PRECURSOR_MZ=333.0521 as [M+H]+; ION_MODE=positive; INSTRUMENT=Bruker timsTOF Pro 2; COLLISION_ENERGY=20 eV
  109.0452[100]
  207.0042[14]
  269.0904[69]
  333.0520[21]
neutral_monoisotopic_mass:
332.0442
Which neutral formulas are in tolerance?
C13H11F3N2O3S (+1.7 ppm), C12H14Cl2F4N2 (-6.6 ppm), C13H17ClN2O2S2 (+8.5 ppm), C16H14ClN2O2P (-10.0 ppm); 111 CHNOPSFCl formulas within 10 ppm
Proposed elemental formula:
C13H11F3N2O3S
List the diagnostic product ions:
109.0452 = fluorobenzyl
What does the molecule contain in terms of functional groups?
sulfonamide, benzene ring, pyridine, aryl fluoride
In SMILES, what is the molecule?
O=S(=O)(Cc1cccc(F)c1)Nc1ncccc1OC(F)F
